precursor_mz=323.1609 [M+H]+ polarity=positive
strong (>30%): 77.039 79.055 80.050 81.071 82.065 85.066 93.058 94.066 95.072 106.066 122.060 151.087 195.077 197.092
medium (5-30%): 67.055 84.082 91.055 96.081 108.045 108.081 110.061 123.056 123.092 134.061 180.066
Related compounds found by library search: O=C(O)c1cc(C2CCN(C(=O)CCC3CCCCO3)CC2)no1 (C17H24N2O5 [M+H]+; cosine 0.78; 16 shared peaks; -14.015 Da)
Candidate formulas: C16H22N2O5 (+2.3 ppm), C14H24F2N2O2S (+3.0 ppm), C11H23ClF4N4 (-3.5 ppm), C11H22F4N2O4 (+6.4 ppm); 37 CHNOPSFCl formulas within 10 ppm
Molecular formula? C16H22N2O5
Note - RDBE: 7
Suggested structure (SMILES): O=C(O)c1cc(C2CCN(C(=O)CC3CCCCO3)CC2)no1
Instrument: Bruker timsTOF Pro 2
CE: 60 eV
Collision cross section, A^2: 178.8
